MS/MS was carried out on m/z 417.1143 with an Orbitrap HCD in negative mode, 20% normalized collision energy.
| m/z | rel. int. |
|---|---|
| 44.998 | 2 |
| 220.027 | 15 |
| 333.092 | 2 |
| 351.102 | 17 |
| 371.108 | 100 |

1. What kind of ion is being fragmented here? [M+HCOO]-
2. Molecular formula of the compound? C16H19ClF2N4O2
3. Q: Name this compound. N-[(7-chloro-1-methyl-1H-1,3-benzodiazol-2-yl)methyl]-4,4-difluoro-3-(hydroxymethyl)piperidine-1-carboxamide
4. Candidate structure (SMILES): c1ccc2nc(CNC(=O)N3CCC(F)(F)C(CO)C3)n(C)c2c1Cl
